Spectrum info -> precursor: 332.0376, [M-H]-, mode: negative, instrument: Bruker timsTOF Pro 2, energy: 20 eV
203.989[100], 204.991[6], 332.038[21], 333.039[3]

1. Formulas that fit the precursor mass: C9H9F2N7O3S (-2.1 ppm), C13H16ClNO5S (+3.3 ppm), C15H13ClN3O2P (+4.5 ppm); 87 CHNOPSFCl formulas within 10 ppm
2. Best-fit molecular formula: C13H16ClNO5S
3. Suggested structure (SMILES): Cc1cccc(Cl)c1S(=O)(=O)NC1(CC(=O)O)CCOC1
